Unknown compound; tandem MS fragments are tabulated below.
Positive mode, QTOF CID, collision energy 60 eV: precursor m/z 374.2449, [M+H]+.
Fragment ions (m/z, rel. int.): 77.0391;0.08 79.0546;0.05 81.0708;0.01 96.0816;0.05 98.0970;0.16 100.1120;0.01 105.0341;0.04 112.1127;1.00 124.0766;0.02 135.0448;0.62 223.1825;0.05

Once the [M+H]+ adduct is accounted for, M = 374.2449 - 1.0073 = 373.2376 Da.
Only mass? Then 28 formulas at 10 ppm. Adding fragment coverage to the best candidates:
C14H31N9OS +1.1 ppm, 100%
C21H31N3O3 +2.9 ppm, 100%
C15H32N7O2P +5.7 ppm, 100%
C16H29F2N7O -6.8 ppm, 100%
Candidate C21H31N3O3 preferred (+2.9 ppm, RDBE 8); candidates such as C14H31N9OS achieve the same coverage only with more heteroatom kinds.
Product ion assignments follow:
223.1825 C13H23N2O+, loss of C8H9NO2
135.0448 C8H7O2+, loss of C13H25N3O
112.1127 C7H14N+, loss of C14H18N2O3
98.0970 C6H12N+, loss of C15H20N2O3
96.0816 C6H10N+, loss of C15H22N2O3
79.0546 C6H7+, loss of C15H25N3O3
77.0391 C6H5+, loss of C15H27N3O3; phenyl
Formula C21H31N3O3 - structure O=C(NCc1cccc2c1OCO2)N1CCCC(CN2CCCCCC2)C1.
Note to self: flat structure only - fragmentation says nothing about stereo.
